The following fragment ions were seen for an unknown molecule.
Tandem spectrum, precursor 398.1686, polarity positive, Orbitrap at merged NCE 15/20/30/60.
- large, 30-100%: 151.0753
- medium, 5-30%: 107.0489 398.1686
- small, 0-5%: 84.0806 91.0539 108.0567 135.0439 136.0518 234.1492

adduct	[M+H]+
formula	C19H22F3N3O3
smiles	COc1ccc(CN2CCC(Oc3nccc(C(F)(F)F)n3)CC2)cc1OC
